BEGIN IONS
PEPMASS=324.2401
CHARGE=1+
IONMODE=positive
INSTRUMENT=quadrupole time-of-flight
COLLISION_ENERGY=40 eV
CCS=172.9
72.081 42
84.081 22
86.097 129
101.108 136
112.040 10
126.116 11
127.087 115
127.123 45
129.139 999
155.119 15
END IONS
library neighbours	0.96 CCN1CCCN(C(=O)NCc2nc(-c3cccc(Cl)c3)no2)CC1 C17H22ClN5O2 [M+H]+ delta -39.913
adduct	[M+H]+
neutral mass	323.2321
formula	C16H29N5O2
smiles	CCN1CCCN(C(=O)NCCCc2nc(C(C)C)no2)CC1
